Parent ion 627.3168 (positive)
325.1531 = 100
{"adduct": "[2M+Na]+", "formula": "C17H22N2O3", "fragments": "325.1531 C17H22N2NaO3+", "instrument": "Bruker timsTOF Pro 2", "collision_energy": "20 eV", "ccs": "250.5"}
